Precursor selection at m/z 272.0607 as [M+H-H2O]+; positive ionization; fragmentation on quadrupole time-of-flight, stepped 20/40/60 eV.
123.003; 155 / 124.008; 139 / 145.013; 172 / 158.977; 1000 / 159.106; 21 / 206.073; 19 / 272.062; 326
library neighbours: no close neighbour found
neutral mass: 289.0636
candidate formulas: C12H8F5N3 (+0.5 ppm), C13H17Cl2NO2 (+1.2 ppm), C8H17ClFN3O3S (-8.1 ppm); 43 CHNOPSFCl formulas within 10 ppm
formula: C13H17Cl2NO2
fragments: 158.977 C7H5Cl2+, 124.008 C7H5Cl+
smiles: OC1(CNCc2c(Cl)cccc2Cl)CCOCC1
